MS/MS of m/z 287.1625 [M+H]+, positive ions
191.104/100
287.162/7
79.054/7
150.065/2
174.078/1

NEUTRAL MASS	286.1542
CANDIDATE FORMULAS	C16H21F3O (+2.7 ppm), C13H23ClN4O (-2.8 ppm), C14H18N6O (+3.5 ppm); 8 CHNOPSFCl formulas within 5 ppm
FORMULA	C14H18N6O
CLASS	Nucleoside and nucleotide analogues / Cyclopentyl nucleosides
NAME	abacavir
SMILES	Nc1nc(NC2CC2)c2ncn(C3C=CC(CO)C3)c2n1
INSTRUMENT	Orbitrap ID-X
COLLISION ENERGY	30% (normalized)
